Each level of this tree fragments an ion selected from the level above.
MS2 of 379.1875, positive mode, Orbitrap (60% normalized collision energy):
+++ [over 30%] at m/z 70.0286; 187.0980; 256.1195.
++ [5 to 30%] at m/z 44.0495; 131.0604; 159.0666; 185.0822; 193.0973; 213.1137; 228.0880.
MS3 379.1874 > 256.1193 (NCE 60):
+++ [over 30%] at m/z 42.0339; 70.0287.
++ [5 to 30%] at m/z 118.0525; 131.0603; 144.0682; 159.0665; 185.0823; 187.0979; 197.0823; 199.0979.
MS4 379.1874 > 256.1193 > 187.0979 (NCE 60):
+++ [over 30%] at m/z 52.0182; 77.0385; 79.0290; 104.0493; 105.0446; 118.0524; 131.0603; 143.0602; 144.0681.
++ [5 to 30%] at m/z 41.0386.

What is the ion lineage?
C20H23N6O2+ -(C7H9NO)-> C13H14N5O+ -(C3H3NO)-> C10H11N4+
{"adduct": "[M+H]+", "formula": "C20H22N6O2", "smiles": "c1(-c2cnccn2)cc(C2CC2)n(CCNC(=O)Nc2ccccc2OC)n1"}
